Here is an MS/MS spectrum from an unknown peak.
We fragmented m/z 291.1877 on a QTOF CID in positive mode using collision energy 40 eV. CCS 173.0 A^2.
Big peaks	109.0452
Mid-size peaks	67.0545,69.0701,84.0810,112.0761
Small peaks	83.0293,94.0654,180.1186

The [M+H]+ assignment implies a neutral mass of 291.1877 - 1.0073 = 290.1804 Da.
Taking C17H23FN2O from the 13 candidates at 10 ppm (+3.4 ppm error, RDBE 7).
How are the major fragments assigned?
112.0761 C6H10NO+, loss of C11H14FN
109.0452 C7H6F+, loss of C10H18N2O; fluorobenzyl
84.0810 C5H10N+, loss of C12H14FNO
69.0701 C5H9+, loss of C12H15FN2O
67.0545 C5H7+, loss of C12H17FN2O
Putative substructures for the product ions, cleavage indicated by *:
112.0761 *C(=O)C1CCC(N)C1
109.0452 *Cc1ccc(F)cc1
84.0810 *C1CCC(N)C1
69.0701 *C1CCC(*)C1
Verdict: NC1CCC(C(=O)N(Cc2ccc(F)cc2)CC2CC2)C1 (formula C17H23FN2O).
